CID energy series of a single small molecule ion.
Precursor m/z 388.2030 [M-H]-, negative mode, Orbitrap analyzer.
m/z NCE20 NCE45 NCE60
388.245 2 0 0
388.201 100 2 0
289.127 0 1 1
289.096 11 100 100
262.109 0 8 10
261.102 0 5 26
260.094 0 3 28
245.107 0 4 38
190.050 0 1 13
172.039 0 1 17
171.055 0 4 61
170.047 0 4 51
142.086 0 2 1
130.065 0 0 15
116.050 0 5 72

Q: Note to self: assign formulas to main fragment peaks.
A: 289.096 C18H13N2O2-, 262.109 C17H14N2O-, 261.102 C17H13N2O-, 260.094 C17H12N2O-, 245.107 C17H13N2-, 171.055 C10H7N2O-, 170.047 C10H6N2O-, 130.065 C9H8N-
Q: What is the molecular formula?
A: C24H27N3O2
Q: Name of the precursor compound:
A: 3-methyl-N-[5-methyl-2-(4-methylpiperidine-1-carbonyl)-1H-indol-3-yl]benzamide
Q: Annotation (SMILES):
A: Cc1cccc(C(=O)Nc2c(C(=O)N3CCC(C)CC3)[nH]c3ccc(C)cc23)c1
